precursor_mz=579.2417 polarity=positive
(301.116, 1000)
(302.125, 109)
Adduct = [2M+Na]+
Formula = C14H18N2O4
Rdbe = 7
Instrument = Bruker timsTOF Pro 2
Collision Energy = 40 eV
Ccs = 235.6
